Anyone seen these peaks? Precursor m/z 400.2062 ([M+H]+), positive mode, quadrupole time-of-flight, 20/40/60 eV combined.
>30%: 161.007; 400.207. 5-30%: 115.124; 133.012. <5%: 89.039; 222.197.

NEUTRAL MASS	399.1980
PRECURSOR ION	C22H30N3O2S+
FRAGMENTS	222.197 C13H24N3+; 161.007 C9H5OS+; 133.012 C8H5S+; 115.124 C6H15N2+
FORMULA	C22H29N3O2S
RDBE	10
GROUPS	amide, tertiary amine, benzene ring, piperidine, piperazine, thiophene
SMILES	CCN1CCN(C(=O)CC2CCN(C(=O)c3csc4ccccc34)CC2)CC1
